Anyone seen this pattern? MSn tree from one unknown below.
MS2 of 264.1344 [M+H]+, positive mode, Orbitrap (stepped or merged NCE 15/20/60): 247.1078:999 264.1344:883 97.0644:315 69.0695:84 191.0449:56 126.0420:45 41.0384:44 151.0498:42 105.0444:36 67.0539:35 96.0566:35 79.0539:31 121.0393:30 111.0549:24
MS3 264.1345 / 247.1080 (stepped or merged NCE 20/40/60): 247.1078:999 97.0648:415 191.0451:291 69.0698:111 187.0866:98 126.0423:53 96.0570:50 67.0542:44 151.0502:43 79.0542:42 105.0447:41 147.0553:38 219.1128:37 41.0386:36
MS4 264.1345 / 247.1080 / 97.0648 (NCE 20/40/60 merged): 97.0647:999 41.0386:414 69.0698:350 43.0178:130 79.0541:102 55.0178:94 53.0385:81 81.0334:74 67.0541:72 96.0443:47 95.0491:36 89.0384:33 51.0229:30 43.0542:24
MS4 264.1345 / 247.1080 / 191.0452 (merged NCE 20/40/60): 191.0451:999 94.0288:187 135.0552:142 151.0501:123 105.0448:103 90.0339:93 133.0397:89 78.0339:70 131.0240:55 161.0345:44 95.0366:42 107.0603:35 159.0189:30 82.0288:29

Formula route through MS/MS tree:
C13H18N3O3+, minus H3N gives C13H15N2O3+, minus C7H6N2O2 gives C6H9O+
C13H18N3O3+, minus H3N gives C13H15N2O3+, minus C4H8 gives C9H7N2O3+
Molecular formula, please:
C13H17N3O3
What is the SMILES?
COc1ncc(NC(=O)C2CC2(C)C)cc1C(N)=O
